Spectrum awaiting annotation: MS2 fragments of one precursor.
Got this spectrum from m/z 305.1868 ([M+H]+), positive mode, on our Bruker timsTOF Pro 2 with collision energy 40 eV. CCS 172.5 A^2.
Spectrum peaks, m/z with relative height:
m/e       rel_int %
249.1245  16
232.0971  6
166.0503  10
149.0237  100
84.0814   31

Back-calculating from [M+H]+, 305.1868 - 1.0073 yields a neutral mass of 304.1795 Da.
Mass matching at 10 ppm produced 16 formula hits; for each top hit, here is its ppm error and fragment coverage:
C10H24N8OS +0.5 ppm, 100%
C17H24N2O3 +2.7 ppm, 100%
C15H26F2N2S +3.4 ppm, 100%
C12H25ClN6O +5.5 ppm, 100%
C11H25N6O2P +6.1 ppm, 100%
Tied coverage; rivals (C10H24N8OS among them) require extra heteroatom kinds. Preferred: C17H24N2O3, +2.7 ppm, RDBE 7.
Working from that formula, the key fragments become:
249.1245 C13H17N2O3+, loss of butene (C4H8)
232.0971 C13H14NO3+, loss of C4H11N
166.0503 C8H8NO3+, loss of C9H17N
149.0237 C8H5O3+, loss of C9H20N2
84.0814 C5H10N+, loss of C12H15NO3; tetrahydropyridinium (piperidine type)
Fragment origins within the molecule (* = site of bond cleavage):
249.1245 *N1CCC(NC(=O)c2cccc3c2OCO3)CC1
232.0971 *CCC(CC*)NC(=O)c1cccc2c1OCO2
166.0503 *NC(=O)c1cccc2c1OCO2
149.0237 *C(=O)c1cccc2c1OCO2
Confirmed: CC(C)(C)N1CCC(NC(=O)c2cccc3c2OCO3)CC1 (C17H24N2O3).
